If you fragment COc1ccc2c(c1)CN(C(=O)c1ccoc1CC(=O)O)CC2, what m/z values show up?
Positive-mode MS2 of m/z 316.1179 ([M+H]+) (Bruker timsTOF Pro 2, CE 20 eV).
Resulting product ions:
major: 109.029, 164.107, 270.113, 298.108, 316.119 | moderate: 125.024, 153.018 | minor: 135.009, 135.081, 147.081, 162.092, 252.102
